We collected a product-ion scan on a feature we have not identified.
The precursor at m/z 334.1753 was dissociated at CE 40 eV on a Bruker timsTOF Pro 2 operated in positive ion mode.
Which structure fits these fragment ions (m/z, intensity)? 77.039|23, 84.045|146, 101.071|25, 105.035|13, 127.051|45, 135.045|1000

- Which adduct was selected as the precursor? [M+H]+
- neutral_monoisotopic_mass: 333.1689
- What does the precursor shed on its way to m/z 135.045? C9H17N3O2
- Is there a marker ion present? 135.045 = methylenedioxybenzyl or methoxybenzoyl, 77.039 = phenyl
- Based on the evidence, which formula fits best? C17H23N3O4
- Predicted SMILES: CC(C)(C)N1CC(NC(=O)NCc2ccc3c(c2)OCO3)CC1=O
